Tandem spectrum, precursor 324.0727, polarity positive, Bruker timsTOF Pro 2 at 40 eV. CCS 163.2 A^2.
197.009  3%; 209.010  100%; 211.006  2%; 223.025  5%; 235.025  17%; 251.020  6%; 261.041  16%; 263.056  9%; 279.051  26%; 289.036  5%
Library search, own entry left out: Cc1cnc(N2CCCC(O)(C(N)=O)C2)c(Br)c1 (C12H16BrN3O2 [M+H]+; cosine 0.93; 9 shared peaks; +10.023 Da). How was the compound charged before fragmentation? [M+H]+. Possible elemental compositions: C13H11F2N5OS (+0.6 ppm), C12H13ClF3N3O2 (+1.8 ppm), C10H18ClF3NO3P (-3.3 ppm), C13H14FN5S2 (-6.3 ppm); 72 CHNOPSFCl formulas within 10 ppm. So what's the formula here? C12H13ClF3N3O2. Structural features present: amide, alcohol, pyridine, piperidine, trifluoromethyl, aryl chloride. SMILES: NC(=O)C1(O)CCCN(c2ncc(C(F)(F)F)cc2Cl)C1.
